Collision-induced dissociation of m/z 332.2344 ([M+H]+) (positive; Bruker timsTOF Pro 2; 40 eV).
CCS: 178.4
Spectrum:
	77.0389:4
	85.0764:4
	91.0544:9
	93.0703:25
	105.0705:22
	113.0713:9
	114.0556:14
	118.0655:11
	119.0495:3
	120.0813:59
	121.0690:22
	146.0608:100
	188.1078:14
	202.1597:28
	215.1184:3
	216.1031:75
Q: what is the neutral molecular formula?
C19H29N3O2
Identify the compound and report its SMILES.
c1cccc(CNC(=O)C(C)CC(N)=O)c1CN1CCCCCC1
Proper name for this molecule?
N-({2-[(azepan-1-yl)methyl]phenyl}methyl)-2-methylbutanediamide
